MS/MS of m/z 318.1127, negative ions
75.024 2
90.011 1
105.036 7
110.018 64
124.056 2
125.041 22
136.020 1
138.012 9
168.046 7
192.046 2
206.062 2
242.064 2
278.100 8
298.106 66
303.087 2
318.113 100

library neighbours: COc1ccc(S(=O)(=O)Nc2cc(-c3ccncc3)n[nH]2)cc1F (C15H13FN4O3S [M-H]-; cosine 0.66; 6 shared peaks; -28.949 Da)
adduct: [M-H]-
candidate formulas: C11H23ClFNO6 (+0.6 ppm), C15H17F4NO2 (+1.4 ppm), C10H15F6N5 (-10.0 ppm); 51 CHNOPSFCl formulas within 10 ppm
formula: C15H17F4NO2
neutral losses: FH (hydrogen fluoride) to 298.106
smiles: COc1ccc(C(=O)NC2CCCC(C(F)(F)F)C2)cc1F
instrument: Bruker timsTOF Pro 2
collision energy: 20/40/60 eV combined
ccs: 172.6
